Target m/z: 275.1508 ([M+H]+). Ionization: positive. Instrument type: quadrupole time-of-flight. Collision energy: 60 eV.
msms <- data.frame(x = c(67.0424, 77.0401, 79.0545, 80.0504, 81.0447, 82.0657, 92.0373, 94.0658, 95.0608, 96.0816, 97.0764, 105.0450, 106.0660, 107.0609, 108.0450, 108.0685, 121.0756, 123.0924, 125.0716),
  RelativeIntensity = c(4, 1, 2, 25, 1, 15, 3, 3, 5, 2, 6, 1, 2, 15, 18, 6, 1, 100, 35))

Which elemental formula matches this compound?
C14H18N4O2
Compound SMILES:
Cc1ccc(O)c(NC(=O)C(C)c2c(C)n[nH]c2C)n1
